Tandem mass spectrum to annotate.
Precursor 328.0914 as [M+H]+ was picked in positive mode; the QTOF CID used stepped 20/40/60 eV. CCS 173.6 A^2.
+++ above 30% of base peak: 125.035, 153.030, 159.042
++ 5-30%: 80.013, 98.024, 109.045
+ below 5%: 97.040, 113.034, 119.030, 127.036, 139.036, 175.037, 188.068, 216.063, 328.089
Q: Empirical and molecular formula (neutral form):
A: C14H12F3N3O3
Q: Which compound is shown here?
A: 2-(3,6-dioxo-1,2,3,6-tetrahydropyridazin-1-yl)-N-{[3-(trifluoromethyl)phenyl]methyl}acetamide
Q: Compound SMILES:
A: O=C(Cn1[nH]c(=O)ccc1=O)NCc1cccc(C(F)(F)F)c1
